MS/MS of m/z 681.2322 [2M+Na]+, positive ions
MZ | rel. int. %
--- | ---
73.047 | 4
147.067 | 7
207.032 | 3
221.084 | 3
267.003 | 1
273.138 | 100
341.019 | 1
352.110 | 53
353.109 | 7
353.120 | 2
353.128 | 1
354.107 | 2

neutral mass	329.1209
formula	C14H20FN3O3S
fragments	352.110 C14H20FN3NaO3S+
smiles	CN(Cc1cccc(F)c1)C(=O)C1CCN(S(N)(=O)=O)CC1
instrument	Bruker timsTOF Pro 2
collision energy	60 eV
ccs	241.2
